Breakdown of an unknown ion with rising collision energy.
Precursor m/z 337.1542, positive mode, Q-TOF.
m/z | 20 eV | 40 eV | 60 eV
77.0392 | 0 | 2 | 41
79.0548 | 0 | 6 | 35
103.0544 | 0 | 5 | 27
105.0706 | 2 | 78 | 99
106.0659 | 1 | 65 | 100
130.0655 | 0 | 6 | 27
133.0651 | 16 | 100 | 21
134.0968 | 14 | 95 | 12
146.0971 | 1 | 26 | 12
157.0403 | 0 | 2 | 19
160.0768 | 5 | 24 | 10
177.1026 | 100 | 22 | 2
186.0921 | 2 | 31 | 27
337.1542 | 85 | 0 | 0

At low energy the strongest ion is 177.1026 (C10H13N2O+), but at high energy 106.0659 (C7H8N+) outgrows it.
1. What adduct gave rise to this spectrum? [M+H]+
2. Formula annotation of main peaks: 186.0921 C12H12NO+, 177.1026 C10H13N2O+, 160.0768 C10H10NO+, 157.0403 C9H5N2O+, 146.0971 C10H12N+, 134.0968 C9H12N+, 133.0651 C9H9O+, 130.0655 C9H8N+
3. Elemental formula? C20H20N2O3
4. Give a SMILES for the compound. NC(=O)c1cccc2c1CCCN2C(=O)C1COc2ccccc2C1
